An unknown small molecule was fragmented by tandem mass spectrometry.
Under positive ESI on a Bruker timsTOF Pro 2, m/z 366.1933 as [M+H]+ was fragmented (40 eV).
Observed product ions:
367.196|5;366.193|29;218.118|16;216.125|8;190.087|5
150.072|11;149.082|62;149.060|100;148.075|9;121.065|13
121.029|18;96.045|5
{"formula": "C20H23N5O2", "smiles": "CCOc1cccc(C(=O)N2CCC(Nc3ccc4nc(C)cn4n3)C2)c1"}
